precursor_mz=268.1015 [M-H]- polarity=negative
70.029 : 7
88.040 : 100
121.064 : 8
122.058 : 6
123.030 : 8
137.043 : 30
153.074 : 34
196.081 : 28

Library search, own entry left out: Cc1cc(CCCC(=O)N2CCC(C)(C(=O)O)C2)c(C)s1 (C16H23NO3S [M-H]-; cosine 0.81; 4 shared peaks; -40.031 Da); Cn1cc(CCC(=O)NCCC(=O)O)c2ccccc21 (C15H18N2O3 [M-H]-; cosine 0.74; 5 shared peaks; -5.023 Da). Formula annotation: C13H19NO3S. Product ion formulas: 196.081 C10H14NOS-, 153.074 C9H13S-, 137.043 C8H9S-, 88.040 C3H6NO2-, 70.029 C3H4NO-. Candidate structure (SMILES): Cc1cc(CCCC(=O)NCCC(=O)O)c(C)s1. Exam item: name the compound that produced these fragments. 3-[4-(2,5-dimethylthiophen-3-yl)butanamido]propanoic acid. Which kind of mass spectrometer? Bruker timsTOF Pro 2. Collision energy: 40 eV. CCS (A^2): 232.6.
